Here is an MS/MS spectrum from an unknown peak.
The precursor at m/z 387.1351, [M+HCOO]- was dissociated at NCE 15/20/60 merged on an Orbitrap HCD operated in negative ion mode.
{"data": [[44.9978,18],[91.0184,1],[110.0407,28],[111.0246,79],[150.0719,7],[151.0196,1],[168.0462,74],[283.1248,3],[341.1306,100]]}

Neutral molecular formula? C19H19FN2O3. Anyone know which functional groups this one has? amide, lactam, benzene ring, aryl fluoride. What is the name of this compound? rac-2-(4-fluorophenoxy)-N-[(2R,3S)-6-oxo-2-phenylpiperidin-3-yl]acetamide. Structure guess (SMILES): O=C(COc1ccc(F)cc1)NC1CCC(=O)NC1c1ccccc1.
